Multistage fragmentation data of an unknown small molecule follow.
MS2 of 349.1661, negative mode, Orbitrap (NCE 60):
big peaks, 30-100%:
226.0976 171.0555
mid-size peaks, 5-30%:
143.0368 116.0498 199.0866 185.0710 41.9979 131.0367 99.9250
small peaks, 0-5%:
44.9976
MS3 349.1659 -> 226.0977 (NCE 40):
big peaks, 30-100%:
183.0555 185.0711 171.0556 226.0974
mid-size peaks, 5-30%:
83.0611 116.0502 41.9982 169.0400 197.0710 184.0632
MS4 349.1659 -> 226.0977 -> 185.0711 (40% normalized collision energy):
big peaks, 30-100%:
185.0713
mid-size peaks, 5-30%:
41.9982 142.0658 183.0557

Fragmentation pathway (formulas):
C20H21N4O2- -(C7H9NO)-> C13H12N3O- -(C2H3N)-> C11H9N2O-
1. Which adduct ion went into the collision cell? [M-H]-
2. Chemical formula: C20H22N4O2
3. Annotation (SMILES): n1cc(CN2CCN(C(=O)c3c[nH]c4ccccc34)CC2)ccc1OC
4. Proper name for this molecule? 3-{4-[(6-METHOXYPYRIDIN-3-YL)METHYL]PIPERAZINE-1-CARBONYL}-1H-INDOLE
